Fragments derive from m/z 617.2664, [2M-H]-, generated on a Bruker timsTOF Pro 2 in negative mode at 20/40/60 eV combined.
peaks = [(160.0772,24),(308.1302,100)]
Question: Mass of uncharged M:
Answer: 309.1365
Question: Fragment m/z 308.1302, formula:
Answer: C19H18NO3-
Question: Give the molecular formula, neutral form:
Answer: C19H19NO3
Question: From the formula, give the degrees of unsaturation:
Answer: 11
Question: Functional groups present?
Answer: carboxylic acid, amide, benzene ring
Question: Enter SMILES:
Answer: C1CCc2c1cccc2C(=O)NC(CC(=O)O)c1ccccc1
